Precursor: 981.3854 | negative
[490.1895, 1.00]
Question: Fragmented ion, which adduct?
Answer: [2M-H]-
Question: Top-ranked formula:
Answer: C29H25N5O3
Question: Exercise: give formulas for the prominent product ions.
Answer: 490.1895 C29H24N5O3-
Question: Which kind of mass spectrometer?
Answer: Bruker timsTOF Pro 2
Question: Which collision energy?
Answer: stepped 20/40/60 eV
Question: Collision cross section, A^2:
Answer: 285.8
